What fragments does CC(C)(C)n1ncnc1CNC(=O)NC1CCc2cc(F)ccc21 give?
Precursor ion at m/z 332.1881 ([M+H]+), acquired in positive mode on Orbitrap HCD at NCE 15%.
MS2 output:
productMz:99.066 intensity:83 id:C3H7N4+
productMz:125.046 intensity:8 id:C4H5N4O+
productMz:135.060 intensity:30 id:C9H8F+
productMz:142.072 intensity:100 id:C4H8N5O+
productMz:155.129 intensity:88 id:C7H15N4+
productMz:181.109 intensity:18 id:C8H13N4O+
productMz:198.135 intensity:38 id:C8H16N5O+
productMz:276.126 intensity:19 id:C13H15FN5O+
productMz:332.188 intensity:14 id:C17H23FN5O+
